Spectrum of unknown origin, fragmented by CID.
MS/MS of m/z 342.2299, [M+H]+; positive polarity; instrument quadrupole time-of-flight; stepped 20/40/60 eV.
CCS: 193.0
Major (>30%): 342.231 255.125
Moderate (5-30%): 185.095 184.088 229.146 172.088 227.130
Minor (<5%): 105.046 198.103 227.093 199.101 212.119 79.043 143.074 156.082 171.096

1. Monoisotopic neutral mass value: 341.2216
2. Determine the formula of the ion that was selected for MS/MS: C19H28N5O+
3. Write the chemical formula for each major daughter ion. 255.125 C14H15N4O+; 229.146 C13H17N4+; 184.088 C11H10N3+
4. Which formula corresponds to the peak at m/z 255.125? C14H15N4O+
5. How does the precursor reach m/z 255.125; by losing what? C5H13N
6. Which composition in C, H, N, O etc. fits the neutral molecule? C19H27N5O
7. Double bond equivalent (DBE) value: 9
8. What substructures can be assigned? urea; pyridine; piperidine; pyrazole
9. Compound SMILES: CCN(C(=O)N1CCC(c2cc(-c3ccncc3)[nH]n2)CC1)C(C)C
